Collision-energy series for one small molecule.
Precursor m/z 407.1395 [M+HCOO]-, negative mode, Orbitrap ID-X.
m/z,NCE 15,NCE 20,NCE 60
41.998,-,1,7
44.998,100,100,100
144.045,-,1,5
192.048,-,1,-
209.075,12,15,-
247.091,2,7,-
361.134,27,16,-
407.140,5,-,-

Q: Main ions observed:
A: 361.134 C17H21N4O3S-; 209.075 C10H13N2OS-
Q: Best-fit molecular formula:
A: C17H22N4O3S
Q: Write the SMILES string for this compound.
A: CSCc1cccc(CNC(=O)NC2CCOC2c2nc(C)no2)c1
